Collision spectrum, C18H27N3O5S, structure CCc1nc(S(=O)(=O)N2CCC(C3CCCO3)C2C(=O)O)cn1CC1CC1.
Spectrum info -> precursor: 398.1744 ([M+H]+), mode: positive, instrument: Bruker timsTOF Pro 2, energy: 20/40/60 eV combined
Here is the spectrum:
mz,intensity,formula
197.0753,3,C9H13N2OS+
199.0908,4,
213.0700,10,
218.1660,3,
228.0812,6,
282.1278,48,C13H20N3O2S+
352.1706,7,C17H26N3O3S+
398.1763,100,C18H28N3O5S+
